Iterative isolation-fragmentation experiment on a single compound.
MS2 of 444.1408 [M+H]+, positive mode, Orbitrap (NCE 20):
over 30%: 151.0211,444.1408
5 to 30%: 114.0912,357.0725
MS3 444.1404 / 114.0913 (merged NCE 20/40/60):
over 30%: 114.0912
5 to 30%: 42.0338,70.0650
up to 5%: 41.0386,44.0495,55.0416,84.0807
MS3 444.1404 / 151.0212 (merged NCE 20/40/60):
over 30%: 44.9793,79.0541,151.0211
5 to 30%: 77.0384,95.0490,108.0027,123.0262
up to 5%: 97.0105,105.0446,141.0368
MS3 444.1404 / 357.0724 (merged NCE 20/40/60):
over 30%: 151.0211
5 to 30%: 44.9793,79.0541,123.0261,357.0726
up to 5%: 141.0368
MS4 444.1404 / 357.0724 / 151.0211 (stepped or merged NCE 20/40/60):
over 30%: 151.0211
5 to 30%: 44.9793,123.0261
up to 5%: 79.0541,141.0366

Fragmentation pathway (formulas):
C22H26N3O3S2+, minus C16H14N2O2S2 gives C6H12NO+
C22H26N3O3S2+, minus C14H19N3O2S gives C8H7OS+
C22H26N3O3S2+, minus C4H9NO gives C18H17N2O2S2+, minus C10H10N2OS gives C8H7OS+
{"formula": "C22H25N3O3S2", "smiles": "C1COCCN1CCN(C(=O)c1ccc(SC)cc1)c1nc2cc(OC)ccc2s1"}
